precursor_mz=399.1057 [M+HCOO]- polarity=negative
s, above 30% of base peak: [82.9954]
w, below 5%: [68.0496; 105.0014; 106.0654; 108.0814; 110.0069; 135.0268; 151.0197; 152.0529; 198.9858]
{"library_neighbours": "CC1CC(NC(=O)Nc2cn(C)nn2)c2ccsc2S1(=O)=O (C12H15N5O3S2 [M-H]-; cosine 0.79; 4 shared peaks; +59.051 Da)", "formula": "C16H22N2O3S2", "smiles": "CC1CC(NC(=O)NCC2=CCCCC2)c2ccsc2S1(=O)=O", "instrument": "Bruker timsTOF Pro 2", "collision_energy": "60 eV", "ccs": "194.0"}
